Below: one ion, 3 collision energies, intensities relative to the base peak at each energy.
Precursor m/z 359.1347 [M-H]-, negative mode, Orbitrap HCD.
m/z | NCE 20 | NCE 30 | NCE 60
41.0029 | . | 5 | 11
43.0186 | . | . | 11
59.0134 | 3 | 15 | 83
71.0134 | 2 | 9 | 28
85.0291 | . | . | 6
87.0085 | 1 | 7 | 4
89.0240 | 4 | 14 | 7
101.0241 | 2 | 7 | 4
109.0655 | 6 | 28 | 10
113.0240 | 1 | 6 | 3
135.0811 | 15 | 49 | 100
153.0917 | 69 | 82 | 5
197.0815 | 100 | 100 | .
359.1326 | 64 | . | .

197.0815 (C10H13O4-) is most intense at low collision energy but is overtaken by 135.0811 (C9H11O-) at high collision energy.
MolecularFormula:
C16H24O9
Predicted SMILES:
CC1CCC2C(C(=O)O)=COC(OC3OC(CO)C(O)C(O)C3O)C12
Which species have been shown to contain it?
Argylia radiata, Nepeta cataria, Pedicularis verticillata and others
